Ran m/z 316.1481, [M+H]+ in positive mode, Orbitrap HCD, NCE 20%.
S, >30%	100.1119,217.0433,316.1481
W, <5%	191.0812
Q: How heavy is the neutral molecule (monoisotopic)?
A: 315.1405
Q: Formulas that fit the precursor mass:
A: C17H21N3OS (+0.9 ppm), C14H22FN3O2S (-2.7 ppm), C15H23FNO3P (+2.7 ppm), C12H16F3N7 (-3.5 ppm), C22H18FN (-4.8 ppm); 17 CHNOPSFCl formulas within 5 ppm
Q: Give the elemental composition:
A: C17H21N3OS
Q: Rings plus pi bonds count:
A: 9
Q: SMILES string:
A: Cc1ccc(-c2nsc(C(=O)N3CCCC(C)C3)c2N)cc1
